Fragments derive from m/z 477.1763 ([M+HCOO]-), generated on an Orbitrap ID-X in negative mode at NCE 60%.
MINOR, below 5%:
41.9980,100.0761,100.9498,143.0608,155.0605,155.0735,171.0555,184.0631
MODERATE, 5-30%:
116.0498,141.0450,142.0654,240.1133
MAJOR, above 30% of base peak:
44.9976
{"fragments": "240.1133 C14H14N3O-; 142.0654 C10H8N-; 141.0450 C9H5N2-; 116.0498 C8H6N-; 44.9976 CHO2-", "formula": "C24H24N4O4", "smiles": "C(C)(C)Cc1nnc(-c2cc3ccccc3n2CC(=O)NCc2ccc3c(c2)OCO3)o1"}
